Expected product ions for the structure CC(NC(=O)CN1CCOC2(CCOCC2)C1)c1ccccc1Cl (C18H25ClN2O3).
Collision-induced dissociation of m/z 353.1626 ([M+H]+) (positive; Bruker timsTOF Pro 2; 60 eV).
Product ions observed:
72.0455(5%) "C3H6NO+"
77.0395(22%) "C6H5+"
79.0547(4%) "C6H7+"
82.0656(6%) "C5H8N+"
94.0658(3%) "C6H8N+"
96.0816(6%) "C6H10N+"
97.0654(22%) "C6H9O+"
102.0469(4%) "C8H6+"
103.0550(100%) "C8H7+"
110.0609(7%) "C6H8NO+"
110.0970(6%) "C7H12N+"
125.0843(20%) "C7H11NO+"
139.0316(66%) "C8H8Cl+"
140.1076(4%) "C8H14NO+"
155.0944(3%) "C8H13NO2+"
170.1182(19%) "C9H16NO2+"
Ion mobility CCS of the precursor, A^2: 184.4
